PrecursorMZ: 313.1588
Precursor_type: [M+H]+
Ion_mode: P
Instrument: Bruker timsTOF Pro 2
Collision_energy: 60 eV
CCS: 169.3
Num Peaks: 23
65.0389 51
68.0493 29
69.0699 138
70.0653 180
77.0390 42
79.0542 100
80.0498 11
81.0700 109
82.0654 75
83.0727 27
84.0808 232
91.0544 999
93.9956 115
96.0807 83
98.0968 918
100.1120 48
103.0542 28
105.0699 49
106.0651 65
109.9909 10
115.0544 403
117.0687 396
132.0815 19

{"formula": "C15H24N2O3S", "diagnostic_ions": "91.0544 = benzyl/tropylium; 84.0808 = tetrahydropyridinium (piperidine type)", "smiles": "CC1CCCN(S(=O)(=O)NCC(O)Cc2ccccc2)C1"}
